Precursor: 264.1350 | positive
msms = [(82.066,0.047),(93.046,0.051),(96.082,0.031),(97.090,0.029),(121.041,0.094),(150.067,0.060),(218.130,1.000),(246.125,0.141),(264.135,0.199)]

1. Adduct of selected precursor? [M+H]+
2. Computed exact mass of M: 263.1270
3. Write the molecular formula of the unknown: C13H17N3O3
4. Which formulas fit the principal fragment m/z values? 246.125 C13H16N3O2+, 218.130 C12H16N3O+, 150.067 C7H8N3O+, 121.041 C6H5N2O+, 96.082 C6H10N+, 93.046 C5H5N2+, 82.066 C5H8N+
5. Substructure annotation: carboxylic acid; amide; piperidine
6. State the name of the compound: 3-methyl-1-(6-methylpyridazine-3-carbonyl)piperidine-3-carboxylic acid
7. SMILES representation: CC1(C(=O)O)CCCN(C(=O)c2ccc(C)nn2)C1
8. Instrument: Bruker timsTOF Pro 2
9. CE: 20/40/60 eV combined
10. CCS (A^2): 156.8
